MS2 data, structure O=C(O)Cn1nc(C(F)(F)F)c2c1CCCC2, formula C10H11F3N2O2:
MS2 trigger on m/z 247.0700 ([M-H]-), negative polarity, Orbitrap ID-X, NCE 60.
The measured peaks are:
+++ over 30%: 68.996 [CF3-]
++ 5 to 30%: 143.061 [C9H7N2-] / 155.042 [C7H5F2N2-] / 163.067 [C9H8FN2-] / 187.048 [C8H6F3N2-]
